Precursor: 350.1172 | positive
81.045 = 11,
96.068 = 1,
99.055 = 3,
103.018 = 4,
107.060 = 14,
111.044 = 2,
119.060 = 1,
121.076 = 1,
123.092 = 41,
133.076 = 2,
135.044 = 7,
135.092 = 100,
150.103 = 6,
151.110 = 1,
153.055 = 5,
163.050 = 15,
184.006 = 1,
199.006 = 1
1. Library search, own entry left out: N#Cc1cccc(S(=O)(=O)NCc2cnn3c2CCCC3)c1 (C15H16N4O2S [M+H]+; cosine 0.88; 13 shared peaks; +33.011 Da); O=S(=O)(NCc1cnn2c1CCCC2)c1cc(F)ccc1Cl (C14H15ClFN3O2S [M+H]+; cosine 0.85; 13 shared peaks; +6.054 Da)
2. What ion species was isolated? [M+H]+
3. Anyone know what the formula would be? C16H19N3O4S
4. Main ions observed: 135.092 C8H11N2+, 123.092 C7H11N2+, 107.060 C6H7N2+
5. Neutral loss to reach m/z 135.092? C8H9NO4S
6. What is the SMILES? COC(=O)c1ccc(S(=O)(=O)NCc2cnn3c2CCCC3)cc1
7. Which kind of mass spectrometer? Orbitrap ID-X
8. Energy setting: NCE 60%
